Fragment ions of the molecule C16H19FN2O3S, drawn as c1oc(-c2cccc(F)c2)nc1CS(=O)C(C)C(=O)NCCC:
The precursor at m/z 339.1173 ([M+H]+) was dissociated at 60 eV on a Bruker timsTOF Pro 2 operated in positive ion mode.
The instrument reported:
(75.023, 6);(95.030, 5);(101.039, 61);(121.046, 100);(122.041, 11);
(123.025, 2);(129.046, 4);(148.056, 15)
Ion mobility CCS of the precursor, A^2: 177.0
